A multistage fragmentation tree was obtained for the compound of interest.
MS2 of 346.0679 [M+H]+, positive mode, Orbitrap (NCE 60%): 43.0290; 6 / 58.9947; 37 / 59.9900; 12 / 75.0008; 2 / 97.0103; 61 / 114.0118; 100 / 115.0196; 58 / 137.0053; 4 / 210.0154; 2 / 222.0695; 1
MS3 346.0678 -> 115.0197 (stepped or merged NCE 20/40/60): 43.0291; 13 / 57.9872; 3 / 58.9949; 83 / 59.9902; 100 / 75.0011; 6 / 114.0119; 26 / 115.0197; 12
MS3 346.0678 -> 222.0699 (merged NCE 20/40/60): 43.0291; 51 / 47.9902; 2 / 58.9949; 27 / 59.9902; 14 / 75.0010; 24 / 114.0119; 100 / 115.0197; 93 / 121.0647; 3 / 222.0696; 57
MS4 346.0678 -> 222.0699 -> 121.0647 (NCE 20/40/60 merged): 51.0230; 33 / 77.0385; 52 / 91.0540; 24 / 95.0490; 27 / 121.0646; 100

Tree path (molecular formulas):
C16H16N3O2S2+ -(C13H11O2S)-> C3H5N3S+
C16H16N3O2S2+ -(C6H4OS)-> C10H12N3OS+ -(C2H3N3S)-> C8H9O+
Formula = C16H15N3O2S2
Smiles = Cc1ccc(OCc2nnc(NC(=O)Cc3cccs3)s2)cc1
Name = N-{5-[(4-methylphenoxy)methyl]-1,3,4-thiadiazol-2-yl}-2-(2-thienyl)acetamide
